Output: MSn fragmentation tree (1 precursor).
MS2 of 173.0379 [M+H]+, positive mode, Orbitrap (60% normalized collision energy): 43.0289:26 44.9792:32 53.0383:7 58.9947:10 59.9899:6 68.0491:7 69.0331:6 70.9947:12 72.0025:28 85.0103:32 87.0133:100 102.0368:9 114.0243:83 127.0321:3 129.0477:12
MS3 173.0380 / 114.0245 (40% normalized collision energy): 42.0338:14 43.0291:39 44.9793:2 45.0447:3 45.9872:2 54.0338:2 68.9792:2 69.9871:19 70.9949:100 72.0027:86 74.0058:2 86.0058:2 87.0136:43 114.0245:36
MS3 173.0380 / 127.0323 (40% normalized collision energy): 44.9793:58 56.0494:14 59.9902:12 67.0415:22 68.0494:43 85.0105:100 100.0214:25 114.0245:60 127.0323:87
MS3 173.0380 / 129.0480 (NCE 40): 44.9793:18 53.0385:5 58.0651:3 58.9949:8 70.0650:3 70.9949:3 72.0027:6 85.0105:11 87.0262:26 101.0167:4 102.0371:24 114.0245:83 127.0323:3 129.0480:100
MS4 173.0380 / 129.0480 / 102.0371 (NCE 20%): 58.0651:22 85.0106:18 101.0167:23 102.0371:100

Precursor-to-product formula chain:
C6H9N2O2S+, minus C2H3O2 gives C4H6N2S+
C6H9N2O2S+, minus CH2O2 gives C5H7N2S+
C6H9N2O2S+, minus CO2 gives C5H9N2S+, minus CHN gives C4H8NS+
Q: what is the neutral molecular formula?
C6H8N2O2S
Identify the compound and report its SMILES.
CCc1nc(N)sc1C(=O)O
